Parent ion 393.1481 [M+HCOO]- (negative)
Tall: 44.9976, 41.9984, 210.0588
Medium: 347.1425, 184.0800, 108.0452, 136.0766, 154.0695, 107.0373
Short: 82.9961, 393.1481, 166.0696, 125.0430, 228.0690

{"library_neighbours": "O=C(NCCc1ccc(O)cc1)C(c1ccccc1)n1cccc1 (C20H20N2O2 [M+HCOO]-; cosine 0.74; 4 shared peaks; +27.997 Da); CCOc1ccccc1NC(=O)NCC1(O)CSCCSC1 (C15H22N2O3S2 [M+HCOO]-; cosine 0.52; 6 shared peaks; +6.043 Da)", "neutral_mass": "348.1508", "candidate_formulas": "C12H27Cl2FN4O2 (+1.1 ppm), C18H24N2O3S (-2.5 ppm), C16H23F3N2OS (+4.5 ppm); 36 CHNOPSFCl formulas within 5 ppm", "formula": "C18H24N2O3S", "fragments": "347.1425 C18H23N2O3S-, 210.0588 C10H12NO2S-, 184.0800 C9H14NOS-, 108.0452 C6H6NO-, 41.9984 CNO-", "smiles": "CCOc1ccccc1NC(=O)NCCC(CCO)c1cccs1", "instrument": "Orbitrap ID-X, MSn scans merged into one pseudo-MS2", "collision_energy": "stepped or merged NCE 15/20/40/60"}
